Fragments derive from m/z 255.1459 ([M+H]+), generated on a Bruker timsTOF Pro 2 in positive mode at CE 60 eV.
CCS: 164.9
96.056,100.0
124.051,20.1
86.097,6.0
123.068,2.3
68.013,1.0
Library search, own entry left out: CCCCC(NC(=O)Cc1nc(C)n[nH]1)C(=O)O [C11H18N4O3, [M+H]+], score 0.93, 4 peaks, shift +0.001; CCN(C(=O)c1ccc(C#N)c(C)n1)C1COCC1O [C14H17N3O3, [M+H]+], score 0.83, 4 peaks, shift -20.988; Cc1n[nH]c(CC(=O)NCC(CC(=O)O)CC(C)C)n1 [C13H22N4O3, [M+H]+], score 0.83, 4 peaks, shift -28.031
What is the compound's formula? C11H18N4O3
Label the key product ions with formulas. 124.051 C5H6N3O+, 96.056 C4H6N3+, 86.097 C5H12N+
Diagnostic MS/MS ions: 86.097 = leucine/isoleucine immonium
Tentative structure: Cc1n[nH]c(CC(=O)NC(CC(C)C)C(=O)O)n1
